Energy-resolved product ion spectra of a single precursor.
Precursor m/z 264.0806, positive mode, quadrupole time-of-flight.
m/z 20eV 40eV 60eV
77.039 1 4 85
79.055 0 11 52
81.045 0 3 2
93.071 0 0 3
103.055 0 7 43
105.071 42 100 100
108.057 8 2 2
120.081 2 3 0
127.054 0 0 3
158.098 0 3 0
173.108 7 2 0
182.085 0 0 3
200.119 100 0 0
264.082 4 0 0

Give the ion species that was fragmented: [M+H]+
Label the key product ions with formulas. 105.071 C8H9+, 103.055 C8H7+, 79.055 C6H7+, 77.039 C6H5+
Formula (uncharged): C12H13N3O2S
In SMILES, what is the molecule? Cc1cccc(CS(=O)(=O)Nc2cnccn2)c1
Which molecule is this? 1-(3-methylphenyl)-N-(pyrazin-2-yl)methanesulfonamide
